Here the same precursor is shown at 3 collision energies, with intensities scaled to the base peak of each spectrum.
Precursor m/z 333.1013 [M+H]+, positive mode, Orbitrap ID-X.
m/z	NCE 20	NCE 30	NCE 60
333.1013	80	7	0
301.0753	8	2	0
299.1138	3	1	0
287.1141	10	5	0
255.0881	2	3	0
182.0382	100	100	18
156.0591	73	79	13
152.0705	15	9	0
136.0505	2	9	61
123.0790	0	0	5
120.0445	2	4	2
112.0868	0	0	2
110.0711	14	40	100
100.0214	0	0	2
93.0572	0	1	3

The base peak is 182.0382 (C7H8N3OS+) when the collision energy is low and 110.0711 (C5H8N3+) when it is high.
Formula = C15H16N4O3S
Smiles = COC(=O)c1ccc(NC(=O)Nc2c3c(nn2C)CSC3)cc1
Name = methyl 4-{[(2-methyl-2,6-dihydro-4H-thieno[3,4-c]pyrazol-3-yl)carbamoyl]amino}benzoate
